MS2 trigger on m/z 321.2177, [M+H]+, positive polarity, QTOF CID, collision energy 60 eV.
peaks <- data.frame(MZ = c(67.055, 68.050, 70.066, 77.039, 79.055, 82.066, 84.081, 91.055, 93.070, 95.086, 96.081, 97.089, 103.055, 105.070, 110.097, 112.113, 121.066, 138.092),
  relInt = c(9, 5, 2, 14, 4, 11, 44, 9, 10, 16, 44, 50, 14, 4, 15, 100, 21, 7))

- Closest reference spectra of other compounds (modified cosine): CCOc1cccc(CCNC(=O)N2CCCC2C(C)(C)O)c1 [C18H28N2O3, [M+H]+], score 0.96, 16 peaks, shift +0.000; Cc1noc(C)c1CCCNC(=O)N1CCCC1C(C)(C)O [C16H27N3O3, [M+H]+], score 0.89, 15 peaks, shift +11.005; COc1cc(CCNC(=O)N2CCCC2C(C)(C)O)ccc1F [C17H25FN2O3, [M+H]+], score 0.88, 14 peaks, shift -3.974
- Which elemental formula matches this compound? C18H28N2O3
- What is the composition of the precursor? C18H29N2O3+
- Annotate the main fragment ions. 121.066 C8H9O+, 112.113 C7H14N+, 97.089 C6H11N+, 96.081 C6H10N+, 84.081 C5H10N+
- Structure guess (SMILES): c1(OCC)ccccc1CCNC(=O)N1CCCC1C(C)(C)O
